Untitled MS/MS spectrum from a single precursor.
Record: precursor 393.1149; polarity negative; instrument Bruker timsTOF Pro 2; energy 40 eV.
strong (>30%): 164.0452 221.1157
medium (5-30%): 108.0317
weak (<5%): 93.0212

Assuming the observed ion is [M-H]-, M is 393.1149 + 1.0073 = 394.1222 Da.
173 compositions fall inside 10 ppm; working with C16H19FN6O3S (-0.4 ppm; RDBE 10).
Taking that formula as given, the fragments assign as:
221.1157 C9H13N6O-, loss of C7H5FO2S
108.0317 C3H2N5-, loss of C13H16FNO3S
Assigned: N-{2,2-dimethyl-1-[3-(4H-1,2,4-triazol-3-yl)-1,2,4-oxadiazol-5-yl]propyl}-1-(4-fluorophenyl)methanesulfonamide / C16H19FN6O3S / CC(C)(C)C(NS(=O)(=O)Cc1ccc(F)cc1)c1nc(-c2nnc[nH]2)no1
